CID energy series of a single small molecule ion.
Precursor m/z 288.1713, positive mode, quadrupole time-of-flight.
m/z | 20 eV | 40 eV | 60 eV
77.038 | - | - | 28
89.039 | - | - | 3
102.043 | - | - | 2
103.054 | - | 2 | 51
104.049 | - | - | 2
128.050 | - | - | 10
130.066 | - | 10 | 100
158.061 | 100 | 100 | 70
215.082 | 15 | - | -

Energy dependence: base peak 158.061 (C10H8NO+) at low CE -> 130.066 (C9H8N+) at high CE.
adduct	[M+H]+
fragments	215.082 C12H11N2O2+, 158.061 C10H8NO+, 130.066 C9H8N+, 128.050 C9H6N+, 77.038 C6H5+
formula	C16H21N3O2
smiles	Cc1[nH]c2ccccc2c1C(=O)NCC(=O)NC(C)(C)C
name	N-tert-butyl-2-[(2-methyl-1H-indol-3-yl)formamido]acetamide
